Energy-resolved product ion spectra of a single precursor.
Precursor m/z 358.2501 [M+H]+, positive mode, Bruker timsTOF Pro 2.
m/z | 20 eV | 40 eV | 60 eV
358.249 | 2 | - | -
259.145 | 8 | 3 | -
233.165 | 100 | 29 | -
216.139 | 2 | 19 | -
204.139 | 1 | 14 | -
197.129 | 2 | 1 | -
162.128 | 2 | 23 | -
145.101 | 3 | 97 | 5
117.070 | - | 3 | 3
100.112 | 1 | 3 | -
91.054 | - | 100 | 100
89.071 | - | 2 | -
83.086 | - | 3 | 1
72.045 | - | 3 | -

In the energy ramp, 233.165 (C14H21N2O+) starts as the base peak and 91.054 (C7H7+) ends as it.
FRAGMENTS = 233.165 C14H21N2O+; 216.139 C14H18NO+; 204.139 C13H18NO+; 162.128 C11H16N+; 145.101 C11H13+; 91.054 C7H7+
FORMULA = C21H31N3O2
SMILES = O=C(CCNC(=O)NC1CCCCC1)NCC1(c2ccccc2)CCC1
NAME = 3-[(cyclohexylcarbamoyl)amino]-N-[(1-phenylcyclobutyl)methyl]propanamide
